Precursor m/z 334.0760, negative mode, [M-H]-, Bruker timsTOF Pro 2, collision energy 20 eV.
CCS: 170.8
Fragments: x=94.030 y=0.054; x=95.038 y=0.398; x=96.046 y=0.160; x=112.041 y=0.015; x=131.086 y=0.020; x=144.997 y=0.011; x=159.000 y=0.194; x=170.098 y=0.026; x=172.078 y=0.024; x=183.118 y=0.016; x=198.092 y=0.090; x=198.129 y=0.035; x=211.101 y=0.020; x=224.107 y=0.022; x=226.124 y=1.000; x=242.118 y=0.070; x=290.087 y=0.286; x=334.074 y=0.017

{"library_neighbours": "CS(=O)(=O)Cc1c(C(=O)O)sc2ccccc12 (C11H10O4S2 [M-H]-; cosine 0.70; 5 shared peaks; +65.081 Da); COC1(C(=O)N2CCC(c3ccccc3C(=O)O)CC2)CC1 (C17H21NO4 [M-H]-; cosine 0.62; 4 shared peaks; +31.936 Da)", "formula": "C16H17NO5S", "neutral_losses": "CO2 (carbon dioxide) to 290.087", "smiles": "Cc1ccccc1C1(NS(=O)(=O)c2cc(C)c(C(=O)O)o2)CC1"}
